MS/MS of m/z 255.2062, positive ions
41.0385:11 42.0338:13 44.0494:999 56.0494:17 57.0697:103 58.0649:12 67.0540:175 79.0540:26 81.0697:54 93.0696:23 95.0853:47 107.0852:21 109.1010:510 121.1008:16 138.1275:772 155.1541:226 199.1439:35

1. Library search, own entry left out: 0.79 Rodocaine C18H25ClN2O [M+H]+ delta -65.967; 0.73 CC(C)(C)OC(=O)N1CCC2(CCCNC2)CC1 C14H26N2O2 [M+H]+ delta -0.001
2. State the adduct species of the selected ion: [M+H]+
3. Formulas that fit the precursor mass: C14H26N2O2 (-2.0 ppm), C7H23FN8O (+4.1 ppm)
4. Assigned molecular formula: C14H26N2O2
5. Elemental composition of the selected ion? C14H27N2O2+
6. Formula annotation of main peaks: 155.1541 C9H19N2+; 138.1275 C9H16N+; 109.1010 C8H13+; 67.0540 C5H7+; 44.0494 C2H6N+
7. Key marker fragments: 57.0697 = butyl cation
8. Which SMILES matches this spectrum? C1CNCCC12CCCC2NC(=O)OC(C)(C)C
9. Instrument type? Orbitrap ID-X
10. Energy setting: NCE 60%
